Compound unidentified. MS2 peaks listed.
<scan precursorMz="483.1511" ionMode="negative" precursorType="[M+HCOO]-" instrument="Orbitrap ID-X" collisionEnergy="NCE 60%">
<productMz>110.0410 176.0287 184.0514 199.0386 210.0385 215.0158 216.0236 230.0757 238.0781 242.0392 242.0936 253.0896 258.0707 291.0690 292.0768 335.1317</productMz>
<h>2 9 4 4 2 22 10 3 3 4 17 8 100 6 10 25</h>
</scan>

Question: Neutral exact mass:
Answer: 438.1526
Question: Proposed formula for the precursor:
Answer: C24H24FN4O4S-
Question: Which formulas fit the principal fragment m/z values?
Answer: 258.0707 C13H12N3OS-, 242.0392 C12H8N3OS-, 216.0236 C10H6N3OS-, 184.0514 C10H6N3O-, 176.0287 C8H6N3S-
Question: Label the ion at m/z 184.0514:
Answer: C10H6N3O-
Question: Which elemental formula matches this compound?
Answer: C23H23FN4O2S
Question: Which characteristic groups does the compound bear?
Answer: amide; lactam; thioether; benzene ring; aryl fluoride
Question: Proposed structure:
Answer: N(C(=O)C(CC)SC1=Nc2ccccc2C2=NC(C(C)C)C(=O)N12)c1ccc(F)cc1
